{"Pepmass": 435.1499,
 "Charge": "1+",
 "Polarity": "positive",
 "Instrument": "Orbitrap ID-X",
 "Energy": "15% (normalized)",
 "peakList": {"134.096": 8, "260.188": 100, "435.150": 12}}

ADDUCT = [M+H]+
NEUTRAL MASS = 434.1431
FORMULA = C22H27ClN2O3S
NAME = 2-{[(4-chlorophenyl)sulfonyl]-3,4-dimethylanilino}-N-cyclohexylacetamide
SMILES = Cc1ccc(N(CC(=O)NC2CCCCC2)S(=O)(=O)c2ccc(Cl)cc2)cc1C
